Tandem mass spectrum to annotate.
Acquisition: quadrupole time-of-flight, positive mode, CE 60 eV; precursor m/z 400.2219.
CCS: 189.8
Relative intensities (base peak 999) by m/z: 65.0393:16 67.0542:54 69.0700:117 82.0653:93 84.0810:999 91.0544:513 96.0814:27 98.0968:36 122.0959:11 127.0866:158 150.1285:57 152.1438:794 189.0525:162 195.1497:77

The [M+H]+ assignment implies a neutral mass of 400.2219 - 1.0073 = 399.2146 Da.
Of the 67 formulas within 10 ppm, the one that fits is C20H28F3N3O2 (+3.2 ppm, RDBE 7).
Proposed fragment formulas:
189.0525 C9H8F3O+, loss of C11H21N3O
152.1438 C10H18N+, loss of C10H11F3N2O2
127.0866 C6H11N2O+, loss of C14H18F3NO
91.0544 C7H7+, loss of C13H22F3N3O2; benzyl/tropylium
84.0810 C5H10N+, loss of C15H19F3N2O2; tetrahydropyridinium (piperidine type)
Pieces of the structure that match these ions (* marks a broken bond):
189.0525 *Cc1ccccc1OCC(F)(F)F
152.1438 *C1CCN(C2CCCC2)CC1
127.0866 *C(=O)NC1CCN(*)CC1
91.0544 *Cc1ccccc1*
The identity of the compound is O=C(NCc1ccccc1OCC(F)(F)F)NC1CCN(C2CCCC2)CC1, formula C20H28F3N3O2.
